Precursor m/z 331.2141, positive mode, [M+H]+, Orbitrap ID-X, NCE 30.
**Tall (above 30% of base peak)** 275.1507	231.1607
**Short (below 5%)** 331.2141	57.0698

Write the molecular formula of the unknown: C18H26N4O2
Which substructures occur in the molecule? carbamate, pyrrolidine
Structure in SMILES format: CC(C)(C)OC(=O)N1CC2CN(c3cc4c(nn3)CCC4)CC2C1
